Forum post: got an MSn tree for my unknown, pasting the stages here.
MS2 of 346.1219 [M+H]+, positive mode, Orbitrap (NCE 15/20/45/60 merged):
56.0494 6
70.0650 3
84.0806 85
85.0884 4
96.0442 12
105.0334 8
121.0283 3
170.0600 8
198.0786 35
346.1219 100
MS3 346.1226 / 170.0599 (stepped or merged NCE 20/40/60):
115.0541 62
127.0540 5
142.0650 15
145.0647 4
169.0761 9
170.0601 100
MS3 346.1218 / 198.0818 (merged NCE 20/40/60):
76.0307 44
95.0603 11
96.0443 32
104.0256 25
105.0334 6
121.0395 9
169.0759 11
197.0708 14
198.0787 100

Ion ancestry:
C17H20N3O3S+, minus C8H6NO2 gives C9H14N2OS+
1. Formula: C17H19N3O3S
2. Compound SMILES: O=C(Nc1cccnc1)c1cccc(S(=O)(=O)N2CCCCC2)c1
